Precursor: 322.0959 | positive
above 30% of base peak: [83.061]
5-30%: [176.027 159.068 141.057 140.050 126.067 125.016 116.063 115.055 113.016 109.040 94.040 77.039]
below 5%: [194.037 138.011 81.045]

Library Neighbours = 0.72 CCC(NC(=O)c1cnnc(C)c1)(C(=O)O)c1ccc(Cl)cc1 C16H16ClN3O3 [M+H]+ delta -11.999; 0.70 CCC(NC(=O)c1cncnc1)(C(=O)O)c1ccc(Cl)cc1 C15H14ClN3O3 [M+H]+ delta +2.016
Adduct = [M+H]+
Candidate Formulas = C15H16ClN3O3 (+1.9 ppm), C11H17F2N5S2 (-2.2 ppm), C9H17ClN7O2P (+5.1 ppm), C15H16ClF4N (-6.6 ppm); 66 CHNOPSFCl formulas within 10 ppm
Formula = C15H16ClN3O3
Precursor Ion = C15H17ClN3O3+
Fragments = 126.067 C5H8N3O+, 125.016 C7H6Cl+, 116.063 C9H8+, 115.055 C9H7+, 109.040 C5H5N2O+, 94.040 C4H4N3+, 83.061 C4H7N2+, 77.039 C6H5+
Groups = carboxylic acid; amide; benzene ring; pyrazole; aryl chloride
Smiles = CCC(NC(=O)c1ccnn1C)(C(=O)O)c1ccc(Cl)cc1
Instrument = Bruker timsTOF Pro 2
Collision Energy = 60 eV
Ccs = 180.9
